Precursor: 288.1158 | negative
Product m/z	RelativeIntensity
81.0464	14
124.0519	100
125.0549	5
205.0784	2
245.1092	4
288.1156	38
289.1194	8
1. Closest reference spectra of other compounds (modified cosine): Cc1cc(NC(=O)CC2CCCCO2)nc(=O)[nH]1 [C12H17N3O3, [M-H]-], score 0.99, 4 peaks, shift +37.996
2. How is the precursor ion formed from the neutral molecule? [M-H]-
3. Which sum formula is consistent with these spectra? C15H16FN3O2
4. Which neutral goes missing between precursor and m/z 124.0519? C10H9FO
5. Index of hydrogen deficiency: 9
6. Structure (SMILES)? Cc1cc(NC(=O)C(C)Cc2cccc(F)c2)nc(=O)[nH]1
7. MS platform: Bruker timsTOF Pro 2
8. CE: stepped 20/40/60 eV
9. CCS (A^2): 171.8
